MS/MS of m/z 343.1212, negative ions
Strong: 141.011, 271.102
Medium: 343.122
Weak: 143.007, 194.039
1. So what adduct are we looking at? [M-H]-
2. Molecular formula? C19H21ClN2O2
3. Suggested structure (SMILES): Cc1cc(OC(C)C(=O)Nc2cccc3c2CNCC3)ccc1Cl
4. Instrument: Bruker timsTOF Pro 2
5. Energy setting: stepped 20/40/60 eV
6. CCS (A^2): 186.7
